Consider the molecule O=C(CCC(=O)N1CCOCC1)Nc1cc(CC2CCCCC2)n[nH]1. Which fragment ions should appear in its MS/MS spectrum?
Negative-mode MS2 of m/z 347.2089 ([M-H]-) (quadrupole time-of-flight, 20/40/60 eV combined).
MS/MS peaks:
mz[95.0494]=2 "C6H7O-"
mz[96.0568]=2 "C4H6N3-"
mz[178.1351]=72 "C10H16N3-"
mz[204.1143]=12 "C11H14N3O-"
mz[214.1349]=3 "C13H16N3-"
mz[216.1511]=8 "C13H18N3-"
mz[232.1466]=18 "C13H18N3O-"
mz[260.1413]=69 "C14H18N3O2-"
mz[347.2092]=100 "C18H27N4O3-"
CCS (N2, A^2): 192.4
